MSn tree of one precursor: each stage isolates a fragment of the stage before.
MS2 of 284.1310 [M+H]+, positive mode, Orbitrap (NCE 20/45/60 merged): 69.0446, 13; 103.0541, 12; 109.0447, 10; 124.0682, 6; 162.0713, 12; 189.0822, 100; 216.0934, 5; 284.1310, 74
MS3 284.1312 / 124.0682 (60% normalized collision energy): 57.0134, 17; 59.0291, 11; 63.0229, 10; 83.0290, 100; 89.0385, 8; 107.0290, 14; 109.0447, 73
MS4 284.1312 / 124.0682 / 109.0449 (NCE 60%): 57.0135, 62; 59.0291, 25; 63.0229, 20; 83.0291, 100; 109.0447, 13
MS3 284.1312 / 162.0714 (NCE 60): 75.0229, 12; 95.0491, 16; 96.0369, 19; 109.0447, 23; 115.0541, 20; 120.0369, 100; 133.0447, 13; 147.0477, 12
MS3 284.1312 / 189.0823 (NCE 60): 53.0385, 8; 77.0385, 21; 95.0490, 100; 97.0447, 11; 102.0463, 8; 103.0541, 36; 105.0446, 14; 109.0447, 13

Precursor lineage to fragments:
C15H15FN5+, minus C7H6N5 gives C8H9F+, minus CH3 gives C7H6F+
{"formula": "C15H14FN5", "smiles": "CCc1cc(Nc2cc(-n3ccnc3)ncn2)ccc1F", "name": "N-(3-ethyl-4-fluorophenyl)-6-(1H-imidazol-1-yl)pyrimidin-4-amine"}
